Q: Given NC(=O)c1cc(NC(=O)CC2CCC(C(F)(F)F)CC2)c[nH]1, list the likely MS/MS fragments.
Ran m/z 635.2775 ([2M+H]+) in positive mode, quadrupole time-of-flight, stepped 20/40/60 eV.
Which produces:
318.1421:100 = C14H19F3N3O2+;
275.1370:20 = C13H18F3N2O+;
301.1162:19 = C14H16F3N2O2+;
83.0605:9 = C4H7N2+;
109.0399:6 = C5H5N2O+;
126.0659:5 = C5H8N3O+
CCS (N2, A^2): 243.6
